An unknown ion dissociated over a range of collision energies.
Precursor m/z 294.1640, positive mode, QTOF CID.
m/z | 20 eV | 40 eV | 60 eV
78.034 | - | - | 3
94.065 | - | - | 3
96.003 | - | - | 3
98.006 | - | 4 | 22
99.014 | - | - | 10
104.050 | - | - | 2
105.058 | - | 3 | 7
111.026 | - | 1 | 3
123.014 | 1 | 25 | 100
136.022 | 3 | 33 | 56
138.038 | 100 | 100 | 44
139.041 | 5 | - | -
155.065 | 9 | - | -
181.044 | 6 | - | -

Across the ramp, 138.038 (C7H8NS+) is the base peak at the low end and 123.014 (C6H5NS+) at the high end.
Fragmented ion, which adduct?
[M+H]+
What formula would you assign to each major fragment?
138.038 C7H8NS+; 136.022 C7H6NS+; 123.014 C6H5NS+; 98.006 C4H4NS+
What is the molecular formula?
C15H23N3OS
Structure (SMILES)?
CCCC1(CNC(=O)NC(c2nccs2)C2CC2)CC1
